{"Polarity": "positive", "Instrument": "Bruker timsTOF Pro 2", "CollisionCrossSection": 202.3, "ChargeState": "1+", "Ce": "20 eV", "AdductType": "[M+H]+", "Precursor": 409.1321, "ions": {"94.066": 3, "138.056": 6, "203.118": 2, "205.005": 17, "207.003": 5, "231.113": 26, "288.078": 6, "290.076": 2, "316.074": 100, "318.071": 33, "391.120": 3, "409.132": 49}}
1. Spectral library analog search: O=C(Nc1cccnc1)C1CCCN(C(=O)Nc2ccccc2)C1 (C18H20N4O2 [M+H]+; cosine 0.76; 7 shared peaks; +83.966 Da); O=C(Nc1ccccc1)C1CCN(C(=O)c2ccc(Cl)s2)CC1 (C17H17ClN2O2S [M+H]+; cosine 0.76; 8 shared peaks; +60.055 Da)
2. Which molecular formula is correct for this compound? C23H21ClN2O3
3. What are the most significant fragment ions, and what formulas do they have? 316.074 C17H15ClNO3+; 231.113 C13H15N2O2+; 205.005 C11H6ClO2+
4. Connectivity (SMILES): O=C(Nc1ccccc1)C1CCCN(C(=O)c2ccc(-c3ccccc3Cl)o2)C1
